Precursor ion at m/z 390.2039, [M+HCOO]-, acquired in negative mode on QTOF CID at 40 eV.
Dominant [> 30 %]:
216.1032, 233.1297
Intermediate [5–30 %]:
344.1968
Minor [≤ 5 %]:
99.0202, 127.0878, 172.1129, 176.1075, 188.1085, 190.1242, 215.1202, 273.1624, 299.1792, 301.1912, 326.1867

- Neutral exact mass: 345.2052
- Report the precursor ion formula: C20H28N3O5-
- Note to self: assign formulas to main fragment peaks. 344.1968 C19H26N3O3-, 326.1867 C19H24N3O2-, 301.1912 C18H25N2O2-, 233.1297 C13H17N2O2-, 216.1032 C13H14NO2-
- Note: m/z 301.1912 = C18H25N2O2-
- From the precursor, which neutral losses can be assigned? CH2O2 (formic acid from the adduct) to 344.1968
- Predicted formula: C19H27N3O3
- How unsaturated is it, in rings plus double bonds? 8
- Groups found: amide; benzene ring; pyrrolidine
- 2D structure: CC1CN(C(=O)CNC(=O)c2ccc(C(C)(C)C)cc2)CC1C(N)=O
- What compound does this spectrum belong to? (3S,4S)-1-{2-[(4-tert-butylphenyl)formamido]acetyl}-4-methylpyrrolidine-3-carboxamide
